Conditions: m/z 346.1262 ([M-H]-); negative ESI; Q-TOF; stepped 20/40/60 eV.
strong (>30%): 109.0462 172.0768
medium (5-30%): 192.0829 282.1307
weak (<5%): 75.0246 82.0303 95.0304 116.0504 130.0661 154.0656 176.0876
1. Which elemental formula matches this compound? C19H19F2NO3
2. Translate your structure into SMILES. O=C(O)C(c1ccccc1F)N1CCC(O)(Cc2ccc(F)cc2)C1
3. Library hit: 2-(2-fluorophenyl)-2-{3-[(4-fluorophenyl)methyl]-3-hydroxypyrrolidin-1-yl}acetic acid
